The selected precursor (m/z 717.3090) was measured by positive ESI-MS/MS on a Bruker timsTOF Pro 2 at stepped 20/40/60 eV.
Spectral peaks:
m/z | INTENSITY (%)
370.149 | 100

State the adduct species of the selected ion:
[2M+Na]+
Formula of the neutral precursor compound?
C16H21N5O4
